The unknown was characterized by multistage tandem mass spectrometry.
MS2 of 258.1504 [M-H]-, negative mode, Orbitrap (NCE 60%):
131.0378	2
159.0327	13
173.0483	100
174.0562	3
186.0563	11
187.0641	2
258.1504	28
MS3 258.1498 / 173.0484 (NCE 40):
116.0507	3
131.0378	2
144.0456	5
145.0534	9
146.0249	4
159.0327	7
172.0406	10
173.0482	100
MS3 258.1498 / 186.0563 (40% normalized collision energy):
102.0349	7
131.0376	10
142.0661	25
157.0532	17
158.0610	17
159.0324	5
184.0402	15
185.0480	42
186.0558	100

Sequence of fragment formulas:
C16H20NO2-, minus C6H13 gives C10H7NO2-
C16H20NO2-, minus C5H12 gives C11H8NO2-
Formula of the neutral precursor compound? C16H21NO2. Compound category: Organoheterocyclic compounds / Quinolines and derivatives. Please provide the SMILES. c1ccc2[nH]c(CCCCCCC)c(O)c(=O)c2c1. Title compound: 2-HEPTYL-3-HYDROXY-4-QUINOLONE.
